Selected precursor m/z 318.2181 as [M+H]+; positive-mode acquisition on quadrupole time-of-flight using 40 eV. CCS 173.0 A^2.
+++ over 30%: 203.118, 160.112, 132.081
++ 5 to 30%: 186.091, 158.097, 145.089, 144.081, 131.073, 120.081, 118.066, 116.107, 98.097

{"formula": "C18H27N3O2", "precursor_ion": "C18H28N3O2+", "smiles": "C(NC(=O)N(C)CC1(CO)CC1)C1CCN(C)c2ccccc21"}
